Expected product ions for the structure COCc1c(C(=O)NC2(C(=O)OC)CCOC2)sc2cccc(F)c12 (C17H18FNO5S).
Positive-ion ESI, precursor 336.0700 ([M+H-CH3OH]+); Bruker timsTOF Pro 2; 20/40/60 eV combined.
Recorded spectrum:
masses <- c(336.070, 278.047, 276.049, 248.018, 246.038, 222.021, 220.023, 210.037, 208.023, 202.015, 193.012, 192.021, 190.013, 167.033, 165.018, 164.009, 153.018, 129.055, 97.029, 69.034)
heights <- c(1.00, 0.04, 0.59, 0.16, 0.06, 0.03, 0.51, 0.09, 0.08, 0.04, 0.27, 0.07, 0.21, 0.04, 0.32, 0.03, 0.04, 0.03, 0.04, 0.10)
ion <- c("C16H15FNO4S+", NA, "C14H11FNO2S+", "C12H7FNO2S+", NA, NA, "C11H7FNOS+", NA, "C10H7FNOS+", NA, "C10H6FOS+", NA, NA, "C9H8FS+", NA, "C9H5FS+", "C8H6FS+", "C6H9O3+", NA, "C4H5O+")
Collision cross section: 173.3
